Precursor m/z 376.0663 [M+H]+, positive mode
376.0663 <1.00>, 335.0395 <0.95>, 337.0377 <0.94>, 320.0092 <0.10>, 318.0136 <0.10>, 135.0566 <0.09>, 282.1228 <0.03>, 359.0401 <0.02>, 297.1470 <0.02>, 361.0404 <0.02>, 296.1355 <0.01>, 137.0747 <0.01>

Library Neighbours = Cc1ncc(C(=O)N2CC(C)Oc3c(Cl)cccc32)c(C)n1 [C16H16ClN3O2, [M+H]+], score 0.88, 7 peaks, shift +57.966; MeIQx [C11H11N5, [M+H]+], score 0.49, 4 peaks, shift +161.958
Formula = C17H18BrN3O2
Smiles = Cc1ncc(C(=O)N2CC(C)(C)Oc3cc(Br)ccc32)c(C)n1
Name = 7-bromo-4-(2,4-dimethylpyrimidine-5-carbonyl)-2,2-dimethyl-3,4-dihydro-2H-1,4-benzoxazine
Instrument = Bruker timsTOF Pro 2
Collision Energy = 20 eV
Ccs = 182.1
